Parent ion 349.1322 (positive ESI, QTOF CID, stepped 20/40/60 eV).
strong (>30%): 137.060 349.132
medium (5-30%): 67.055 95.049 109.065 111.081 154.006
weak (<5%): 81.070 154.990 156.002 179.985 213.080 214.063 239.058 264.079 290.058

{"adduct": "[M+H]+", "formula": "C18H21ClN2O3", "smiles": "CCCNC(=O)c1ccc(NC(=O)c2c(C)oc(C)c2C)cc1Cl"}
